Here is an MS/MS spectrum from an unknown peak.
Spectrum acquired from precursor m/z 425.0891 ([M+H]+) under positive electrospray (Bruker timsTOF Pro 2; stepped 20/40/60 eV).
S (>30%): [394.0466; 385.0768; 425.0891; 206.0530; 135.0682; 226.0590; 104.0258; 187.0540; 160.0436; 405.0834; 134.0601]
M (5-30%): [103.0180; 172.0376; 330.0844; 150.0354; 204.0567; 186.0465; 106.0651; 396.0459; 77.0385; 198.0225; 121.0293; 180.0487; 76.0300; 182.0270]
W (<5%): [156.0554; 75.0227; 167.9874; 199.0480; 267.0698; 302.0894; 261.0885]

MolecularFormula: C18H15F3N4O3S. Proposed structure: CNC(=O)c1ccc(S(=O)(=O)Nc2cnn(-c3ccccc3)c2C(F)(F)F)cc1.
